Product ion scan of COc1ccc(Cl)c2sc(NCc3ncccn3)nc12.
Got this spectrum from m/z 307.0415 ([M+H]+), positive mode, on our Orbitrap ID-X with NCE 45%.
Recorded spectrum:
ions = [(81.0443,95,"C4H5N2+"),(94.0522,106,"C5H6N2+"),(108.0552,356,"C5H6N3+"),(127.0179,144),(152.0161,53),(169.9823,93,"C7H5ClNS+"),(184.9931,1000,"C7H6ClN2S+"),(185.9771,627,"C7H5ClNOS+"),(187.9927,543),(199.9926,82,"C8H7ClNOS+"),(212.9880,536,"C8H6ClN2OS+"),(213.9959,246,"C8H7ClN2OS+"),(227.0037,213,"C9H8ClN2OS+"),(227.0508,121),(261.0116,85),(262.0194,42),(274.9911,442,"C12H6ClN3OS+"),(290.0146,87,"C13H9ClN3OS+"),(292.0176,426,"C12H9ClN4OS+"),(307.0412,327,"C13H12ClN4OS+")]
